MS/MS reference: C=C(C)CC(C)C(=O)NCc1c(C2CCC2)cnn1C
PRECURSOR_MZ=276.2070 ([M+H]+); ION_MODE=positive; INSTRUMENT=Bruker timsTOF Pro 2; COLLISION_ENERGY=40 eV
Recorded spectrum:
121.0765 100
94.0655 13
80.0500 9
109.0764 9
93.0576 9
149.1078 7
105.0452 6
137.1077 5
164.1190 5
95.0618 4
106.0529 4
136.0873 3
93.0451 3
133.0767 3
150.1053 3
134.0840 2
83.0859 2
108.0813 2
135.0921 2
Collision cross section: 169.4
